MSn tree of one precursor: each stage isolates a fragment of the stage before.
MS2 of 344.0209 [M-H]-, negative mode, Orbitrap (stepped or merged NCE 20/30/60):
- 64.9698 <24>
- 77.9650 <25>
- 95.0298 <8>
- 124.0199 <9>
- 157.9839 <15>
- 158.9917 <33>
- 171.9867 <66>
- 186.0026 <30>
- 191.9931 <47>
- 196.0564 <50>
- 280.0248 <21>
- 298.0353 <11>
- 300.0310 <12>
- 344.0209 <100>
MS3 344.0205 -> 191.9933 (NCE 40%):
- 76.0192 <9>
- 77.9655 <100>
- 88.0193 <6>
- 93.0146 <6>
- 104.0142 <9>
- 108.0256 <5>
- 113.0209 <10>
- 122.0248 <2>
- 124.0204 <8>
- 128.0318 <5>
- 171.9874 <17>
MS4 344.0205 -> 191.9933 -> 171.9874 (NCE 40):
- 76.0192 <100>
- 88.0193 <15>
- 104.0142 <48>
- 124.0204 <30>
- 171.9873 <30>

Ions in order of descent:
C14H9F3NO4S- -(C8H5FO2)-> C6H4F2NO2S- -(FH)-> C6H3FNO2S-
Q: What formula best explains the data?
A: C14H10F3NO4S
Q: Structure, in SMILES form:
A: O=C(O)c1ccc(F)c(CNS(=O)(=O)c2ccc(F)cc2F)c1
